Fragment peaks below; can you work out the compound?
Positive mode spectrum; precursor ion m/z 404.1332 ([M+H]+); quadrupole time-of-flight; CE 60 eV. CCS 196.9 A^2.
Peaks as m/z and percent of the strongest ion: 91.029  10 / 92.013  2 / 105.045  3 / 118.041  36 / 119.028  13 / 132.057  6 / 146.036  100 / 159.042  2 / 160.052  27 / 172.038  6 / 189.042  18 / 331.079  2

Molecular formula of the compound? C19H16F3N5O2
What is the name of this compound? N7-{1-[3-(trifluoromethyl)phenyl]cyclobutyl}pyrazolo[1,5-a]pyrimidine-3,7-dicarboxamide
Translate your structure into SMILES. NC(=O)c1cnn2c(C(=O)NC3(c4cccc(C(F)(F)F)c4)CCC3)ccnc12
